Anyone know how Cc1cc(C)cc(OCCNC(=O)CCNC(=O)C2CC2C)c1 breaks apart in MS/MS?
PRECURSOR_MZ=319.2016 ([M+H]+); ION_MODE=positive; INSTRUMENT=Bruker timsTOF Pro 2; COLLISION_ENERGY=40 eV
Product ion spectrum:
Mass;Abund
83.049;1.00
98.061;0.36
86.061;0.16
112.076;0.14
149.097;0.13
154.087;0.12
115.087;0.05
123.081;0.04
105.070;0.04
166.124;0.03
121.102;0.03
100.076;0.02
